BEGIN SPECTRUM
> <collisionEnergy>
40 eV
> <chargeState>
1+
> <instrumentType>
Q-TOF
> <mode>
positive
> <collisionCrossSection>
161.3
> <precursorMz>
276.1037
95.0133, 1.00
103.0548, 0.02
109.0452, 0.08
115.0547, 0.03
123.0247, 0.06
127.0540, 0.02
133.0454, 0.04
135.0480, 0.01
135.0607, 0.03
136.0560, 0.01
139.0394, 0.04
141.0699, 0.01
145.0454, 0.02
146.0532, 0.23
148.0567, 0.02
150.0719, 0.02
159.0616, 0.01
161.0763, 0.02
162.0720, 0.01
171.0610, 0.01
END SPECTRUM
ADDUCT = [M+H]+
NEUTRAL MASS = 275.0958
PRECURSOR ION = C15H15FNO3+
FORMULA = C15H14FNO3
RDBE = 9
GROUPS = amide; benzene ring; morpholine; furan; aryl fluoride
SMILES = O=C(c1ccco1)N1CCOC(c2ccc(F)cc2)C1
NAME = 2-(4-fluorophenyl)-4-(furan-2-carbonyl)morpholine
